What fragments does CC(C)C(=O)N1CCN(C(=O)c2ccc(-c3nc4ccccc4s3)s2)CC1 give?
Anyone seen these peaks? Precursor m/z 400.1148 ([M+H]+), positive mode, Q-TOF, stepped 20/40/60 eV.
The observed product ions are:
172.0222	51
215.9946	337	C11H6NS2+
243.9895	999	C12H6NOS2+
330.0738	216	C16H16N3OS2+
400.1157	167	C20H22N3O2S2+
CCS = 197.0
